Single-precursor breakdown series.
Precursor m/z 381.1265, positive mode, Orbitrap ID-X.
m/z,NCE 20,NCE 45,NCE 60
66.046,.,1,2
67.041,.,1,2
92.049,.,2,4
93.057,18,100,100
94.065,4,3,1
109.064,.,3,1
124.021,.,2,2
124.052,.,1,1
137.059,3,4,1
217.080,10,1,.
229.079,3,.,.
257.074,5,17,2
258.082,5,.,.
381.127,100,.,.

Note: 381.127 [C21H21N2O3S+] is the top peak at low CE, replaced by 93.057 [C6H7N+] once the energy is high.
adduct: [M+H]+
fragments: 257.074 C14H13N2OS+, 217.080 C12H13N2S+, 93.057 C6H7N+
formula: C21H20N2O3S
smiles: COc1ccc(OCC(=O)Nc2ccc(SCc3cccnc3)cc2)cc1
